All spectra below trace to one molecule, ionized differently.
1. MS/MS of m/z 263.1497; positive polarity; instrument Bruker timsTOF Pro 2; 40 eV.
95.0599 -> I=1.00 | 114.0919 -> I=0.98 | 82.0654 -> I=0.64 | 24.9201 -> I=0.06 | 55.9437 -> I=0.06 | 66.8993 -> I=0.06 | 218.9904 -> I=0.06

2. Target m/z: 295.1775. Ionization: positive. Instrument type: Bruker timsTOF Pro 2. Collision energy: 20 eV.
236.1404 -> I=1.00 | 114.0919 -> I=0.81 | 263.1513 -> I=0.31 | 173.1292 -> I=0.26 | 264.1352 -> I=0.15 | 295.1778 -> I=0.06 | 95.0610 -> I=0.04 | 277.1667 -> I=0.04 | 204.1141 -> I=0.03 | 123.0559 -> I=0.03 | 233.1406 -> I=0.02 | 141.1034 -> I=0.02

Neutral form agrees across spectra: 294.1686 from 263.1497 as [M+H-CH3OH]+; 294.1702 from 295.1775 as [M+H]+.
From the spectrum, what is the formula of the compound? C14H22N4O3
Assigned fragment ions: from the [M+H-CH3OH]+ precursor, 114.0919 C6H12NO+, 95.0599 C5H7N2+, 82.0654 C5H8N+
Connectivity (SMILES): CNC(=O)C1(COC)CCCN1C(=O)Cc1cc(C)[nH]n1
Compound: 2-(methoxymethyl)-N-methyl-1-[2-(5-methyl-1H-pyrazol-3-yl)acetyl]pyrrolidine-2-carboxamide
